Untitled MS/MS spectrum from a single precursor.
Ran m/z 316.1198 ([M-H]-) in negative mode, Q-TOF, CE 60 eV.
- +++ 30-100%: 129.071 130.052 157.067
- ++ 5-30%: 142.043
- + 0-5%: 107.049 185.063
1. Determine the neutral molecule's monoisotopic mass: 317.1263
2. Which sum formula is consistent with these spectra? C17H19NO5
3. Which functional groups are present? carboxylic acid, amide, benzene ring, morpholine, furan
4. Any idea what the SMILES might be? c12cc(C)c(C)cc1c(CC(=O)N1CCOCC1C(=O)O)co2
